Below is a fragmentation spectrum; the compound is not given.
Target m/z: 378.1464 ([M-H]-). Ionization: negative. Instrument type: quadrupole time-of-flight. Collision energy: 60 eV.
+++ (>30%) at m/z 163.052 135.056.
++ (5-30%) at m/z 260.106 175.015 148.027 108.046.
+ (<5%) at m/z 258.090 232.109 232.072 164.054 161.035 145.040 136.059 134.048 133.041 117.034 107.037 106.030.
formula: C21H21N3O4
name: N-(3-methyl-2-oxo-2,3-dihydro-1,3-benzoxazol-5-yl)-1-(2-phenylacetyl)pyrrolidine-2-carboxamide
smiles: Cn1c(=O)oc2ccc(NC(=O)C3CCCN3C(=O)Cc3ccccc3)cc21
